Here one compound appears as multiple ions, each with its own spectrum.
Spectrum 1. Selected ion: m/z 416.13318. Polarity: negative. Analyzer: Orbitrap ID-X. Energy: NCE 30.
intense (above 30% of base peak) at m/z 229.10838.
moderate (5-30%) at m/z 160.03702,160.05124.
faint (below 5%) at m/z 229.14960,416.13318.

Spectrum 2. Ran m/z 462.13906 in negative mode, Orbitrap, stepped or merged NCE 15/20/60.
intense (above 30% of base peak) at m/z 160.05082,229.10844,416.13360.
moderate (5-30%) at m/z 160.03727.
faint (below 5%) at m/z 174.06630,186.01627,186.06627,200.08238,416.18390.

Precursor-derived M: 417.1405 from 416.13318 as [M-H]-; 417.1409 from 462.13906 as [M+HCOO]-.
FORMULA	C20H18F3N5O2
FRAGMENTS	from the [M-H]- precursor, 229.10838 C12H13N4O-, 160.05124 C8H6N3O-
SMILES	O=C(Nc1ccc(C(F)(F)F)cc1)N1CCN(c2ccc(-c3ccco3)nn2)CC1
